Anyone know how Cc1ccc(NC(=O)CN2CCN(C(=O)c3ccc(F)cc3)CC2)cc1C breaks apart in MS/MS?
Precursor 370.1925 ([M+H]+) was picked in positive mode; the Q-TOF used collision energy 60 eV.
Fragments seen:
75.0232 4
95.0294 44
123.0244 100
166.0662 2
192.0821 2
Ion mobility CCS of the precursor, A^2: 198.3
